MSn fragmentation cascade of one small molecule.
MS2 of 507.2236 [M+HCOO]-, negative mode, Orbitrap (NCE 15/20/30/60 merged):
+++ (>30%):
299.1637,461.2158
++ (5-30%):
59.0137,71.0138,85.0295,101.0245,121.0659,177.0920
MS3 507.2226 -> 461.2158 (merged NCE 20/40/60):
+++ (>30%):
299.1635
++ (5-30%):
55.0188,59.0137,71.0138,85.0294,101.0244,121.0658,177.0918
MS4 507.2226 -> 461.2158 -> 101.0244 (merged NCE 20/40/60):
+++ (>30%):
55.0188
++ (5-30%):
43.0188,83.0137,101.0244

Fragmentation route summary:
C26H35O10- -(CH2O2)-> C25H33O8- -(C21H28O5)-> C4H5O3-
Q: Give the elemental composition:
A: C25H34O8
Q: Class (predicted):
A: Linear diarylheptanoids
Q: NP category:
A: Shikimates and Phenylpropanoids / Diarylheptanoids
Q: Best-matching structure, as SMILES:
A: OCC1OC(OC(CCCCc2ccc(O)cc2)CCc2ccc(O)cc2)C(O)C(O)C1O
Q: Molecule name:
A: (2r,3r,4s,5s,6r)-2-[1,7-bis(4-hydroxyphenyl)heptan-3-yloxy]-6-(hydroxymethyl)oxane-3,4,5-triol
Q: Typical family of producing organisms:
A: Betulaceae
